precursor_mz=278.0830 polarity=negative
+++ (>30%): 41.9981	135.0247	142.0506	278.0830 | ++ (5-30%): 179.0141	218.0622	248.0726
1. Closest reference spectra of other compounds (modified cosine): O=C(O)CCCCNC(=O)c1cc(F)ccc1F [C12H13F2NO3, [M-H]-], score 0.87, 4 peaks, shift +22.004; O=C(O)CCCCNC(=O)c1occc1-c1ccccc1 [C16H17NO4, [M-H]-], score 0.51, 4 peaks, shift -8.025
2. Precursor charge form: [M-H]-
3. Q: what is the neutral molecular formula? C14H14FNO4
4. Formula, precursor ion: C14H13FNO4-
5. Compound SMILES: O=C(NC1(CO)CCOC1)c1cc(F)cc2ccoc12
6. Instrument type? Orbitrap ID-X
7. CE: NCE 30%
